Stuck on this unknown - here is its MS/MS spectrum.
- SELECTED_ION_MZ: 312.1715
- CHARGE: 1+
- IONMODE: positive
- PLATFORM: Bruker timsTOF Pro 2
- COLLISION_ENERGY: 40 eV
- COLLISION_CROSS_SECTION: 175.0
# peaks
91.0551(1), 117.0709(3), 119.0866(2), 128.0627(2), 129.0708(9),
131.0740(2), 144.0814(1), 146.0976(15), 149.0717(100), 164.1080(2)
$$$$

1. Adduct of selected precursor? [M+H]+
2. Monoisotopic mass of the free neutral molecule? 311.1634
3. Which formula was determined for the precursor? C18H22N3O2+
4. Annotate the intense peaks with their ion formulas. 149.0717 C8H9N2O+; 146.0976 C10H12N+; 129.0708 C10H9+
5. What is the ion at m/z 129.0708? C10H9+
6. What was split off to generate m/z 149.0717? C10H13NO
7. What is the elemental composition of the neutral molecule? C18H21N3O2
8. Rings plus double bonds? 10
9. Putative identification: [2-(4,5,6,7-tetrahydro-2H-indazole-3-carbonyl)-1,2,3,4-tetrahydroisoquinolin-1-yl]methanol
10. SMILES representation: O=C(c1[nH]nc2c1CCCC2)N1CCc2ccccc2C1CO
